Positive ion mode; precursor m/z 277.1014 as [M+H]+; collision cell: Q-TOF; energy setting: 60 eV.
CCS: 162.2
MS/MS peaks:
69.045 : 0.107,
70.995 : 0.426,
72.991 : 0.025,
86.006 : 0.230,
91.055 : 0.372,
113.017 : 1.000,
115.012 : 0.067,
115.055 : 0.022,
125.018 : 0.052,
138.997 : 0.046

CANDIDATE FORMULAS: C11H14F6O (-2.8 ppm), C12H21O3PS (-2.8 ppm), C14H16N2O2S (+3.2 ppm); 36 CHNOPSFCl formulas within 10 ppm
FORMULA: C14H16N2O2S
FRAGMENTS: 138.997 C5H3N2OS+, 125.018 C5H5N2S+, 113.017 C4H5N2S+, 91.055 C7H7+, 86.006 C3H4NS+
SMILES: COCCC(=O)Nc1nc(Cc2ccccc2)cs1
